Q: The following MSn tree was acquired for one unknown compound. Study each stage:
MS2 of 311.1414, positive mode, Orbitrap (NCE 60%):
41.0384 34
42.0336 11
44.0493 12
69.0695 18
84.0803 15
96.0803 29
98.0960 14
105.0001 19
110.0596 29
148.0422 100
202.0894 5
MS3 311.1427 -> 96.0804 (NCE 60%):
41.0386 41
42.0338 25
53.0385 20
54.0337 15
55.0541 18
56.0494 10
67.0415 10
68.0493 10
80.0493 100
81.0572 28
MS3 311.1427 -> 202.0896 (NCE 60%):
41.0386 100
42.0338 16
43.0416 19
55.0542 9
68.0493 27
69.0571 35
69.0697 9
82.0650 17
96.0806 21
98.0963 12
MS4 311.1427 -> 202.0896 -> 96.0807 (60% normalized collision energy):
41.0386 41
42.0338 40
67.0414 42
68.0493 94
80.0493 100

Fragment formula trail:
C15H23N2O3S+ -(C9H13NO3S)-> C6H10N+
C15H23N2O3S+ -(C6H7NO)-> C9H16NO2S+ -(C3H6O2S)-> C6H10N+
Question: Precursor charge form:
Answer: [M+H]+
Question: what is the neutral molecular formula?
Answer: C15H22N2O3S
Question: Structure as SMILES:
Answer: Cc1cccc(OCC2CCCN(S(=O)(=O)C3CC3)C2)n1
